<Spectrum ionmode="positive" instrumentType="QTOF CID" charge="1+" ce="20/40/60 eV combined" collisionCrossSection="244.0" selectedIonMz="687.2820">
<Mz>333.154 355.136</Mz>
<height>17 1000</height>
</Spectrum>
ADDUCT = [2M+Na]+
FORMULA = C14H19F3N4O2
RDBE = 6
